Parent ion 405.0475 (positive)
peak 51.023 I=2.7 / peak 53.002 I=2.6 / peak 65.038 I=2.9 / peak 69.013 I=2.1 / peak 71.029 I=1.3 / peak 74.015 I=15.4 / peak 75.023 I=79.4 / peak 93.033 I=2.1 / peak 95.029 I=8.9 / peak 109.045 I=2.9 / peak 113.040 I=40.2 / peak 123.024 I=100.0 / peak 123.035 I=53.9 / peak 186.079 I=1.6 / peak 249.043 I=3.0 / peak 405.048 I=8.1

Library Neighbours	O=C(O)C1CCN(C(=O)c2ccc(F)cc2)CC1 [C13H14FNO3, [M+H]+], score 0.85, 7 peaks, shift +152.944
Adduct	[M+H]+
Formula	C19H14ClFN2O3S
Fragments	123.024 C7H4FO+, 95.029 C6H4F+, 75.023 C6H3+, 74.015 C6H2+
Smiles	COc1ccc(-n2ccnc(SCC(=O)c3ccc(F)cc3)c2=O)cc1Cl
Instrument	Orbitrap ID-X, MSn scans merged into one pseudo-MS2
Collision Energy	stepped or merged NCE 20/30/40/60
